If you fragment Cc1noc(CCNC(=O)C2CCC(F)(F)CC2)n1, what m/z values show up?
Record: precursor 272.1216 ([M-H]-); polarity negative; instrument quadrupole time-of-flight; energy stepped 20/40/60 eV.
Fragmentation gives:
97.041:100.0; 142.067:77.0; 162.073:26.9; 252.115:12.8; 272.122:10.3
